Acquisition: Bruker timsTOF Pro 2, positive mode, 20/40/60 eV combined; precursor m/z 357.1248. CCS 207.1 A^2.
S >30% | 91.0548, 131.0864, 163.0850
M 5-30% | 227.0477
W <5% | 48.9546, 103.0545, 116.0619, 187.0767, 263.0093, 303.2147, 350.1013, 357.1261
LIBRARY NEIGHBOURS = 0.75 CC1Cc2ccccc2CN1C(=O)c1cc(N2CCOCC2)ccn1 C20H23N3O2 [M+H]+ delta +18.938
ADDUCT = [M+Na]+
FORMULA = C17H22N2O3S
FRAGMENTS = 227.0477 C9H11N2O3S+, 163.0850 C7H12N2NaO+, 131.0864 C10H11+, 116.0619 C9H8+, 103.0545 C8H7+, 91.0548 C7H7+
SMILES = n1oc(CCCC)nc1CS(=O)(=O)C1CCCc2ccccc21
